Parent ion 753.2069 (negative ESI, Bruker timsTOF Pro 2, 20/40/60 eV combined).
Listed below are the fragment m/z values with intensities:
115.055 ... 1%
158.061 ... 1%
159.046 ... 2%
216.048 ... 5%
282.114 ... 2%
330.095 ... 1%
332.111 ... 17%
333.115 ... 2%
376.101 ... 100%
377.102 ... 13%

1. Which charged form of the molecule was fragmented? [2M-H]-
2. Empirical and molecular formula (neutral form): C19H17F2NO5
3. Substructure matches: carboxylic acid, amide, methoxy, benzene ring
4. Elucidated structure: COc1ccc(C(=O)NC2(C(=O)O)Cc3ccccc3C2)cc1OC(F)F
